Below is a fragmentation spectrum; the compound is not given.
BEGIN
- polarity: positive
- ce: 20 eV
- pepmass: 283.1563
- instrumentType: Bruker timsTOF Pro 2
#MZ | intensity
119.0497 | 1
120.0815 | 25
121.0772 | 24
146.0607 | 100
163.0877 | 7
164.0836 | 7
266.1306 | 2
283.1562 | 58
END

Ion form [M+H]+; neutral M computed as 283.1563 - 1.0073 = 282.1490.
Neutral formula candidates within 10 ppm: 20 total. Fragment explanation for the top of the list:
C13H19FN4O2 -0.6 ppm, 100%
C14H23N2O2P -2.4 ppm, 100%
C16H18N4O +3.4 ppm, 100%
Fragment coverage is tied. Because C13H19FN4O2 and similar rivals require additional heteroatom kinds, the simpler C16H18N4O is chosen (+3.4 ppm; RDBE 10).
How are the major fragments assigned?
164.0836 C8H10N3O+, loss of C8H9N
163.0877 C9H11N2O+, loss of C7H8N2
146.0607 C9H8NO+, loss of C7H11N3
121.0772 C7H9N2+, loss of C9H10N2O
120.0815 C8H10N+, loss of C8H9N3O
What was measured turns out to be O=C(NC1CCc2[nH]ncc2C1)N1Cc2ccccc2C1, i.e. C16H18N4O.
